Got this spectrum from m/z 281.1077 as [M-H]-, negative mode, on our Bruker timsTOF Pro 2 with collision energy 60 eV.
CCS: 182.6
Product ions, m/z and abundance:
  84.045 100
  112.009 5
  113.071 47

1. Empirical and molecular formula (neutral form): C12H18N4O2S
2. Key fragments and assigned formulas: 113.071 C5H9N2O-; 112.009 C4H4N2S-; 84.045 C4H6NO-
3. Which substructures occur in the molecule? amide; urea; thiazole
4. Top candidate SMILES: CCc1nc(NC(=O)N2CC(C)(C(N)=O)C2)sc1C
